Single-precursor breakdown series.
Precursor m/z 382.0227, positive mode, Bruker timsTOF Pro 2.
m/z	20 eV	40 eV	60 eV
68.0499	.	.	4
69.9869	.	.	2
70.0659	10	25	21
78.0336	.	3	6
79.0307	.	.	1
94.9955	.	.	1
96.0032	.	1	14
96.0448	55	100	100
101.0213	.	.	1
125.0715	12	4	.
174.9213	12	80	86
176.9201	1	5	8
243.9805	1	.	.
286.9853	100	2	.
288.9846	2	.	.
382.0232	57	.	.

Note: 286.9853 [C10H12BrN2OS+] is the top peak at low CE, replaced by 96.0448 [C5H6NO+] once the energy is high.
Precursor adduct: [M+H]+. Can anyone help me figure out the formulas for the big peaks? 286.9853 C10H12BrN2OS+, 174.9213 C5H4BrS+, 125.0715 C6H9N2O+, 96.0448 C5H6NO+, 96.0032 C5H4S+, 70.0659 C4H8N+. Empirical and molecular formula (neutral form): C15H16BrN3O2S. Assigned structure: O=C(NCc1cc(Br)cs1)N1CCC(Oc2ccncc2)C1. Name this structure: (3R)-N-[(4-bromothiophen-2-yl)methyl]-3-(pyridin-4-yloxy)pyrrolidine-1-carboxamide.
